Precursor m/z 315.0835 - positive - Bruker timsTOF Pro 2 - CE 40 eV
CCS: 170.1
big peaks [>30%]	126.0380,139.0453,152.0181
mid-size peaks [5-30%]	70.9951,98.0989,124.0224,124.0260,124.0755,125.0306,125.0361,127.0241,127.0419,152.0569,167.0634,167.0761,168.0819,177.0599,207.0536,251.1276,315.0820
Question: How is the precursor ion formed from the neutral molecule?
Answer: [M+H-CH3OH]+
Question: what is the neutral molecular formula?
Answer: C14H22N2O4S2
Question: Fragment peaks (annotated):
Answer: 152.0181 C7H6NOS+, 139.0453 C7H9NS+, 126.0380 C6H8NS+
Question: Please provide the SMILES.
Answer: COC(C)c1nc(C)c(C(=O)N2CCS(=O)(=O)C(C)(C)C2)s1
